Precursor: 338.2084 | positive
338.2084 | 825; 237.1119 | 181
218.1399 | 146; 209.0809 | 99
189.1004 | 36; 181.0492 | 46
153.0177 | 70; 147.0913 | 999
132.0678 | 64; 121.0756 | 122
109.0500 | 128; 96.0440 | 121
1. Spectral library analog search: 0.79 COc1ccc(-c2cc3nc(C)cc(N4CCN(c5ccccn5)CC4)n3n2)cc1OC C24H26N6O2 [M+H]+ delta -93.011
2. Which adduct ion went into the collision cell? [M+H]+
3. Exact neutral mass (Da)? 337.2015
4. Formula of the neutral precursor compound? C18H23N7
5. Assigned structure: CCCc1c(C)nc2ncnn2c1N1CCN(c2ccccn2)CC1
6. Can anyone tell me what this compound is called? 1-{5-METHYL-6-PROPYL-[1,2,4]TRIAZOLO[1,5-A]PYRIMIDIN-7-YL}-4-(PYRIDIN-2-YL)PIPERAZINE
7. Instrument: Orbitrap ID-X
8. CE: NCE 20/45/60 merged
